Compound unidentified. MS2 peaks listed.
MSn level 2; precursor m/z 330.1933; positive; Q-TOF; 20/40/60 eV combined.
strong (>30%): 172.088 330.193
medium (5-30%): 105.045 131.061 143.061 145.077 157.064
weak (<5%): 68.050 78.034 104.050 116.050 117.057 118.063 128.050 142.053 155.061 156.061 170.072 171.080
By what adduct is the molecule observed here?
[M+H]+
Based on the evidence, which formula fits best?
C17H23N5O2
Assigned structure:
NC(=O)CC1(O)CCCN(Cc2cn(C)nc2-c2cccnc2)C1
